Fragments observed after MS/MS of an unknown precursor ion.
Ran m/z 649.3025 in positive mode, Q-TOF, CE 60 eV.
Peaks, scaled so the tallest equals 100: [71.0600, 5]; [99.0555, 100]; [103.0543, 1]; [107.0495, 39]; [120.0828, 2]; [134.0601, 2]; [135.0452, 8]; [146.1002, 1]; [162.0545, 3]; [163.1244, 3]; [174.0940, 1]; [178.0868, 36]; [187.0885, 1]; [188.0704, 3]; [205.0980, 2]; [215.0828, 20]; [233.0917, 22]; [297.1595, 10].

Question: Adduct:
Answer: [2M+H]+
Question: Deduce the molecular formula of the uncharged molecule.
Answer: C19H20N2O3
Question: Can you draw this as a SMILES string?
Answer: c1cccc(C)c1C1C(=O)NCCN1C(=O)Cc1cccc(O)c1
